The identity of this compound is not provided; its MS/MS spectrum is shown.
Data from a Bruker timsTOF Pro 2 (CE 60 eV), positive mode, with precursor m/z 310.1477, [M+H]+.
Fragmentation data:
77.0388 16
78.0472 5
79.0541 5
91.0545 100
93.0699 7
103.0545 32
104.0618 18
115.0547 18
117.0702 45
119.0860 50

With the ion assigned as [M+H]+, the free molecule has mass 310.1477 - 1.0073 = 309.1404.
26 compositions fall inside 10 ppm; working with C16H23NO3S (+1.8 ppm; RDBE 6).
Taking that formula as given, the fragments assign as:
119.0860 C9H11+, loss of C7H13NO3S
117.0702 C9H9+, loss of C7H15NO3S
115.0547 C9H7+, loss of C7H17NO3S
104.0618 C8H8+, loss of C8H16NO3S
103.0545 C8H7+, loss of C8H17NO3S
93.0699 C7H9+, loss of C9H15NO3S
91.0545 C7H7+, loss of C9H17NO3S; benzyl/tropylium
78.0472 C6H6+, loss of C10H18NO3S
77.0388 C6H5+, loss of C10H19NO3S; phenyl
Fragments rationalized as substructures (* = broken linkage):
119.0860 *Cc1ccccc1CC
117.0702 *Cc1ccccc1CC
104.0618 *c1ccccc1CC
103.0545 *c1ccccc1CC
Confirmed: N(Cc1ccccc1CC)C(=O)CS(=O)(=O)C1CCCC1 (C16H23NO3S).
